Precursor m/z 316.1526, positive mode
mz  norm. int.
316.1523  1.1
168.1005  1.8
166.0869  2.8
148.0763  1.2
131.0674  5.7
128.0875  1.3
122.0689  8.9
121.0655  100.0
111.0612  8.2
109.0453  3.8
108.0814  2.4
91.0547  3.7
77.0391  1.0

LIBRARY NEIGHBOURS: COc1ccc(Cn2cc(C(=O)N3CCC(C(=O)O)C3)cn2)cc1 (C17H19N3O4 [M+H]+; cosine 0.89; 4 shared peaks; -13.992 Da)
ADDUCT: [M+H]+
CANDIDATE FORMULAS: C16H20F3NO2 (+2.3 ppm), C13H22ClN5O2 (-2.8 ppm), C16H26ClNOS (+9.4 ppm), C8H22ClN7O4 (+10.0 ppm); 38 CHNOPSFCl formulas within 10 ppm
FORMULA: C16H20F3NO2
FRAGMENTS: 131.0674 C7H9F2+, 109.0453 C7H6F+, 91.0547 C7H7+
NAME: 2-(4-methoxyphenyl)-N-[2-(trifluoromethyl)cyclohexyl]acetamide
SMILES: COc1ccc(CC(=O)NC2CCCCC2C(F)(F)F)cc1
INSTRUMENT: Bruker timsTOF Pro 2
COLLISION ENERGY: 40 eV
CCS: 168.5
